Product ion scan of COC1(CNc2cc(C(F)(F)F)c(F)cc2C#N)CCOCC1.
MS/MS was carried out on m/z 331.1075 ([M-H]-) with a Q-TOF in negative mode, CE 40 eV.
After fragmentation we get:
peak_list = [(203.023, 100, "C8H3F4N2-"), (269.071, 60, "C13H9F4N2-"), (299.081, 21, "C14H11F4N2O-"), (188.012, 18, "C8H2F4N-"), (216.030, 10), (249.067, 6), (311.102, 6, "C15H14F3N2O2-"), (331.108, 5, "C15H15F4N2O2-"), (217.040, 4), (175.012, 4, "C9HF2N2-"), (183.019, 3), (223.061, 3), (204.012, 2)]
CCS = 182.9
